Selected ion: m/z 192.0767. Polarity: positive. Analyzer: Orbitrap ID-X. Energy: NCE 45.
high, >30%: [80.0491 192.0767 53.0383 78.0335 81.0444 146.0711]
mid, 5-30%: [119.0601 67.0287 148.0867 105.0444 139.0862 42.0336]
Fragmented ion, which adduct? [M+H]+. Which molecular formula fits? C9H9N3O2. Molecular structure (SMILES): Cc1cc(C)n2nc(C(=O)O)cc2n1. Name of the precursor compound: 5,7-dimethylpyrazolo[1,5-a]pyrimidine-2-carboxylic acid.
